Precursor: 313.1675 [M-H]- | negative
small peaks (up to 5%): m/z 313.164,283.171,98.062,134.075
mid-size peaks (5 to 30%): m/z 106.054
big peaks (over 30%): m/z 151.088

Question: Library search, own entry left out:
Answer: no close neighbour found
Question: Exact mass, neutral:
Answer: 314.1743
Question: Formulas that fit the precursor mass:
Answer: C17H22N4O2 (+1.6 ppm), C17H30OS2 (+3.1 ppm), C14H26ClF3N2 (+3.5 ppm); 28 CHNOPSFCl formulas within 10 ppm
Question: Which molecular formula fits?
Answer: C17H22N4O2
Question: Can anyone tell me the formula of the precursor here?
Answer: C17H21N4O2-
Question: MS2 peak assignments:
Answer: 151.088 C8H11N2O-, 106.054 C6H6N2-
Question: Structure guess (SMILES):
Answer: Cc1cc(C)c(CNC(=O)C2CCCOC2c2cn[nH]c2)cn1
Question: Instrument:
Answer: Bruker timsTOF Pro 2
Question: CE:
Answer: 20/40/60 eV combined
Question: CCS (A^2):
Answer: 178.4
